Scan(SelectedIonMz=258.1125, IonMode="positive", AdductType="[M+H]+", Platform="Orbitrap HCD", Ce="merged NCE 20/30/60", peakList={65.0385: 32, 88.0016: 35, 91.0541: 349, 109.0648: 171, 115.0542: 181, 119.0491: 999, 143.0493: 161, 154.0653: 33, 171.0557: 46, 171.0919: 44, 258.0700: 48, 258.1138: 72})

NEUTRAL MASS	257.1052
CANDIDATE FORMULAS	C15H15NO3 (+0.1 ppm), C6H17FN5O3P (-0.3 ppm), C8H21ClN3O2P (-3.0 ppm), C10H16ClN5O (+3.4 ppm), C9H21Cl2N3O (-3.7 ppm); 12 CHNOPSFCl formulas within 5 ppm
FORMULA	C15H15NO3
CLASS	Organic oxygen compounds > Organooxygen compounds > Carbonyl compounds
SMILES	Cc1ccc(C(=O)c2ccc(CC(=O)O)n2C)cc1
NAME	tolmetin
